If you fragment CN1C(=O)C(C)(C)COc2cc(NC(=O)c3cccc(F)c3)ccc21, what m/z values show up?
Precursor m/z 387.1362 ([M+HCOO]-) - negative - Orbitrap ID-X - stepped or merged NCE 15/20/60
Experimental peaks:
LARGE (> 30 %): 341.131 [C19H18FN2O3-],175.014
MEDIUM (5–30 %): 270.043,285.067,255.056
